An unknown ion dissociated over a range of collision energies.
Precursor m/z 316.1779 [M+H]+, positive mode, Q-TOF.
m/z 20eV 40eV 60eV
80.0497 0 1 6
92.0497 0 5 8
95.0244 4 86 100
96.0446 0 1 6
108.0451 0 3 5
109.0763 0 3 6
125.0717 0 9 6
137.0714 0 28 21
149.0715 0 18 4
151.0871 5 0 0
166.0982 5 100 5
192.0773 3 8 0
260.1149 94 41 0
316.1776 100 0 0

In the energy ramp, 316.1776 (C16H22N5O2+) starts as the base peak and 95.0244 (C4H3N2O+) ends as it.
Q: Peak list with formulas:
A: 260.1149 C12H14N5O2+; 166.0982 C8H12N3O+; 149.0715 C8H9N2O+; 137.0714 C7H9N2O+; 95.0244 C4H3N2O+
Q: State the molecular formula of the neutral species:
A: C16H21N5O2
Q: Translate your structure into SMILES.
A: Cn1cnc2c(c1=O)CCN(C(=O)c1cnn(C(C)(C)C)c1)C2
